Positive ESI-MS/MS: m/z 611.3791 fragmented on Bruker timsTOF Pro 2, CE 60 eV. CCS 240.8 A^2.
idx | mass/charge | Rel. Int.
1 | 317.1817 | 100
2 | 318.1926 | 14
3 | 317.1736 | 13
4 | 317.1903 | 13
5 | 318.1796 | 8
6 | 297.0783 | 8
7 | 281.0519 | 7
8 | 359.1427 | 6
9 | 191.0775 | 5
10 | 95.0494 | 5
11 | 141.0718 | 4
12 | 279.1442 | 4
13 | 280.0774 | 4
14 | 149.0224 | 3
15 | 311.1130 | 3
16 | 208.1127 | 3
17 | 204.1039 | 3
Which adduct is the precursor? [2M+Na]+. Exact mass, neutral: 294.1943. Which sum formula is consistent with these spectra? C16H26N2O3. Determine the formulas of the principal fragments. 95.0494 C6H7O+. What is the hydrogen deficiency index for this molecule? 5. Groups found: urea, furan. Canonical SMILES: CC(NC(=O)NCC1CCOC1C(C)(C)C)c1ccco1.
